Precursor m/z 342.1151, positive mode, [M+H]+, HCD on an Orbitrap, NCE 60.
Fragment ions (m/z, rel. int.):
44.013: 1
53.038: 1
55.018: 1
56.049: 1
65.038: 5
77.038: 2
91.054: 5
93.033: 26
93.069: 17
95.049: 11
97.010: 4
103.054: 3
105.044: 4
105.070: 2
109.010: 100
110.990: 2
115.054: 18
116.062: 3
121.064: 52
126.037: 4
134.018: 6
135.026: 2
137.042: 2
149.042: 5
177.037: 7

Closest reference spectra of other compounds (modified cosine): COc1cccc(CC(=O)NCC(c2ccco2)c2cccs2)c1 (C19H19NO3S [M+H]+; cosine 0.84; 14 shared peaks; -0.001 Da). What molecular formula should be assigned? C19H19NO3S. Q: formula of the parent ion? C19H20NO3S+. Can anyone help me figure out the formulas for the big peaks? 177.037 C10H9OS+; 134.018 C8H6S+; 121.064 C8H9O+; 109.010 C6H5S+; 95.049 C6H7O+; 93.069 C7H9+; 93.033 C6H5O+; 65.038 C5H5+. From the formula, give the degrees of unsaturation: 11. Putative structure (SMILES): CC(Oc1ccccc1)C(=O)NCC(c1ccsc1)c1ccco1.
